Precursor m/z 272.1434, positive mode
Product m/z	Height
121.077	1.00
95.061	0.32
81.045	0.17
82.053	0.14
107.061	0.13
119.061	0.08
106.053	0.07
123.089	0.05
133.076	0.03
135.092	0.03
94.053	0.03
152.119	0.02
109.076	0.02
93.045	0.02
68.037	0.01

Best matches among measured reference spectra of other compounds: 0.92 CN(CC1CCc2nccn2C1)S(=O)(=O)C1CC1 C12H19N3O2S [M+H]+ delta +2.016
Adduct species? [M+H]+
Exact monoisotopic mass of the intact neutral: 271.1354
Candidate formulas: C12H21N3O2S (+2.5 ppm), C11H23ClFNO3 (+4.0 ppm), C17H18FNO (-4.1 ppm), C9H20ClF2N5 (-5.2 ppm), C14H22ClNO2 (+8.2 ppm); 16 CHNOPSFCl formulas within 10 ppm
So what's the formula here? C12H21N3O2S
Enter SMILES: CCCCS(=O)(=O)NCC1CCc2nccn2C1
MS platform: Bruker timsTOF Pro 2
Energy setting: 60 eV
CCS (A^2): 161.9
